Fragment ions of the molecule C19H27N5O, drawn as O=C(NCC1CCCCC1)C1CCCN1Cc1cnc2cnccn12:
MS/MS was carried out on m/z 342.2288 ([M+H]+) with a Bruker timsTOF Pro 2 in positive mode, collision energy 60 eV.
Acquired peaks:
{"mz_array": [70.067,79.030,97.103,105.046,106.043,120.057,126.129,132.057],
 "intensity_array": [3,6,2,3,4,6,6,100]}
Collision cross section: 192.2
